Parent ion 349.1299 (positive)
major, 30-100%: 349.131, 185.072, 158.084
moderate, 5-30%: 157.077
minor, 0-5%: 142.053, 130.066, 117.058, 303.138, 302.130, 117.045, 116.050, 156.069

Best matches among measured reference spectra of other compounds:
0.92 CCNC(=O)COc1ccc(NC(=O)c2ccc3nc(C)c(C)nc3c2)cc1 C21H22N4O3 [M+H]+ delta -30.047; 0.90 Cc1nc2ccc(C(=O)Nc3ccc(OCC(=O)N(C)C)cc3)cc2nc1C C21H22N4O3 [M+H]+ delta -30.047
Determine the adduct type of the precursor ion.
[M+H]+
So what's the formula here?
C19H16N4O3
Which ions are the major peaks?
185.072 C11H9N2O+; 158.084 C10H10N2+; 157.077 C10H9N2+; 142.053 C9H6N2+; 130.066 C9H8N+
Notes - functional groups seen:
amide; nitro; benzene ring
What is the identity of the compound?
2,3-dimethyl-6-(6-nitro-2,3-dihydro-1H-indole-1-carbonyl)quinoxaline
Annotated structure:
n1c(C)c(C)nc2ccc(C(=O)N3CCc4ccc([N+](=O)[O-])cc43)cc12
Instrument:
Bruker timsTOF Pro 2
Energy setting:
stepped 20/40/60 eV
CCS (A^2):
182.8
